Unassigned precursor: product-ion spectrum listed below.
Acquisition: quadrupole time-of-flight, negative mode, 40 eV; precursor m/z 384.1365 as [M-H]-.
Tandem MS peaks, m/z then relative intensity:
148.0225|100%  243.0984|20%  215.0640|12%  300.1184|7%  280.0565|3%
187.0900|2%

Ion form [M-H]-; neutral M computed as 384.1365 + 1.0073 = 385.1438.
Elemental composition C18H22F3N3OS (+0.5 ppm, RDBE 8), picked from 104 formulas within 10 ppm.
Formulas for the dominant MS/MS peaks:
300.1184 C16H18N3OS-, loss of C2H3F3
215.0640 C12H11N2S-, loss of C6H10F3NO
148.0225 C8H6NS-, loss of C10H15F3N2O
The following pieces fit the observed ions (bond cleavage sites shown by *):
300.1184 *C(=O)NCC1CCCN(Cc2nc3cc(C)ccc3s2)C1
148.0225 *c1nc2cc(C)ccc2s1
Assigned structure Cc1ccc2sc(CN3CCCC(CNC(=O)CC(F)(F)F)C3)nc2c1; molecular formula C18H22F3N3OS.
